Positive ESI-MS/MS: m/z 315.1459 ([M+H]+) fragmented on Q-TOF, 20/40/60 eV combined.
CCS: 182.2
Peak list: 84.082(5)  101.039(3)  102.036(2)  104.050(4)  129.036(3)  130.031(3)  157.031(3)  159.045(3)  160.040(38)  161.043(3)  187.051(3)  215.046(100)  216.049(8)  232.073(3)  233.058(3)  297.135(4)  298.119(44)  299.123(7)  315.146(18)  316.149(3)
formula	C16H18N4O3
smiles	NC1(CNC(=O)c2cc(-c3ccc4c(c3)OCO4)[nH]n2)CCC1
name	N-[(1-aminocyclobutyl)methyl]-5-(1,3-dioxaindan-5-yl)-1H-pyrazole-3-carboxamide
